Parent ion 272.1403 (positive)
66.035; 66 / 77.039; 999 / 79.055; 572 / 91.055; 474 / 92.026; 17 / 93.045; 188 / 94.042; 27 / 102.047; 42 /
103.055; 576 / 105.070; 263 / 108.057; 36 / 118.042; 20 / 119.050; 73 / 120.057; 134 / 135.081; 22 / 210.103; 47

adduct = [M+H]+
candidate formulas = C10H20F3N3S (+0.1 ppm), C7H19ClFN7O (+2.4 ppm), C15H17N3O2 (+3.5 ppm), C10H18ClN7 (+6.6 ppm); 19 CHNOPSFCl formulas within 10 ppm
formula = C15H17N3O2
smiles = COc1cccc(CCNC(=O)c2cnc(C)cn2)c1
instrument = Bruker timsTOF Pro 2
collision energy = 60 eV
